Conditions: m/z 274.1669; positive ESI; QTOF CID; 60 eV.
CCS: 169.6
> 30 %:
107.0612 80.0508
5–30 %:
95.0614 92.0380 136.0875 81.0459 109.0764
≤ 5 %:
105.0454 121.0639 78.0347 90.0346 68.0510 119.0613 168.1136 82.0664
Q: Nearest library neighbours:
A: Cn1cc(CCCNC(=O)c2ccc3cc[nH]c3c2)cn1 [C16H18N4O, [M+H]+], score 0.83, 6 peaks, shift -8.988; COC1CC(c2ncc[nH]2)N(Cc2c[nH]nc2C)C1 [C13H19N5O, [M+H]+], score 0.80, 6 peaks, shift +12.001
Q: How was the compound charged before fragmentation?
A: [M+H]+
Q: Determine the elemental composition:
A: C14H19N5O
Q: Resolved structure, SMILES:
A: COCc1nc(C)cc(N(C)Cc2ccc(N)nc2)n1
